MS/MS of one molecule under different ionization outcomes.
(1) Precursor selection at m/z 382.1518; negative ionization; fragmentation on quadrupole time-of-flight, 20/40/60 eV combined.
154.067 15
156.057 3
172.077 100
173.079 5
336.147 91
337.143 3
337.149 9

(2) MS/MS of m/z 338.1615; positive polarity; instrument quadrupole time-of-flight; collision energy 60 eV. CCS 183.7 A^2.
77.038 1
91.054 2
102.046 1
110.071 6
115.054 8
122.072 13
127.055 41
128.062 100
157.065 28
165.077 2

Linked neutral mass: 337.1536 from 382.1518 as [M+HCOO]-, 337.1542 from 338.1615 as [M+H]+
Question: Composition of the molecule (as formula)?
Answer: C18H19N5O2
Question: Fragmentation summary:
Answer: from the [M+HCOO]- precursor, 336.147 C18H18N5O2-, 172.077 C11H10NO-, 154.067 C11H8N-
Question: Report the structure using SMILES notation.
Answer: O=C(NCc1nnc2n1CCC2)NC(c1ccccc1)c1ccco1
